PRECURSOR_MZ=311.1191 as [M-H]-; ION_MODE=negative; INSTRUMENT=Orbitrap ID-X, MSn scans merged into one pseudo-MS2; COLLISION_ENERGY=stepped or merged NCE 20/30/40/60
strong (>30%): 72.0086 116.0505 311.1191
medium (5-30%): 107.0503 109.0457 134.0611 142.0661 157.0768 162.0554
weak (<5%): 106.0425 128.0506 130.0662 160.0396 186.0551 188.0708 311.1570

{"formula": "C18H17FN2O2", "smiles": "O=C(O)C(Cc1c[nH]c2ccccc12)NCc1ccccc1F", "name": "N-(2-fluorobenzyl)tryptophan"}
